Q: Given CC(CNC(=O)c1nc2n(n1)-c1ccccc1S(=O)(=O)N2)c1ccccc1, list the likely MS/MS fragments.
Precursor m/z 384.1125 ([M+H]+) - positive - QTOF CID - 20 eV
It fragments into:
(91.0552 10%)
(119.0865 8%)
(223.0290 8%)
(249.0088 12%)
(266.0349 88%)
(384.1132 100%)
